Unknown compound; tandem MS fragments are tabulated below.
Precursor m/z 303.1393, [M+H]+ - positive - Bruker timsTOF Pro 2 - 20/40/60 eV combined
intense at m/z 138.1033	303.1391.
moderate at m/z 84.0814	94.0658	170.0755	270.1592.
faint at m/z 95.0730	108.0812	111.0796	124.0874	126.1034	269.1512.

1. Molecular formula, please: C14H18N6S
2. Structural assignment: C(C)(C)c1nnc(CSc2nnc(C)c(C)c2C#N)n1C
3. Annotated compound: 5,6-dimethyl-3-({[4-methyl-5-(propan-2-yl)-4H-1,2,4-triazol-3-yl]methyl}sulfanyl)pyridazine-4-carbonitrile
